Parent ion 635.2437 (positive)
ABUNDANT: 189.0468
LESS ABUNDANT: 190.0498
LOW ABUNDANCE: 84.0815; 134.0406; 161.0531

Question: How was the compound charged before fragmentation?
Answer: [2M+H]+
Question: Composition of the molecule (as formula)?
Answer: C16H16FN3O3
Question: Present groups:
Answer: carboxylic acid; amide; benzene ring; piperidine; pyrazole; aryl fluoride
Question: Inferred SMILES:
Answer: c1cc(C(=O)N2CCCCC2C(=O)O)cc(F)c1-n1cccn1
Question: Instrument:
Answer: Bruker timsTOF Pro 2
Question: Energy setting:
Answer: 60 eV
Question: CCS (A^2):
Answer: 236.0
